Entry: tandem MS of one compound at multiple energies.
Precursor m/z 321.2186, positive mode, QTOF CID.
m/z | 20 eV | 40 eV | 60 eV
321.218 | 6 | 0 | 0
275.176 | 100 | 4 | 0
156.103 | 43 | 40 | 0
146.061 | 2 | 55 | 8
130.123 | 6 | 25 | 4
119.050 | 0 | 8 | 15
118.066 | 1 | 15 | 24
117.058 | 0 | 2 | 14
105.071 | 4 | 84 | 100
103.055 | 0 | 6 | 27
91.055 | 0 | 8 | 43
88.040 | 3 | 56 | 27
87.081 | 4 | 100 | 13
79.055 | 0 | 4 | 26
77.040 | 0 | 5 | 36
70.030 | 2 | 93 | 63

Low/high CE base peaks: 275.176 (C16H23N2O2+) / 105.071 (C8H9+).
{"adduct": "[M+H]+", "fragments": "275.176 C16H23N2O2+; 156.103 C8H14NO2+; 146.061 C9H8NO+; 130.123 C7H16NO+; 119.050 C8H7O+; 118.066 C8H8N+; 117.058 C8H7N+; 105.071 C8H9+", "formula": "C18H28N2O3", "smiles": "CCOCc1ccccc1CNC(=O)N1CCOC(C)(CC)C1"}
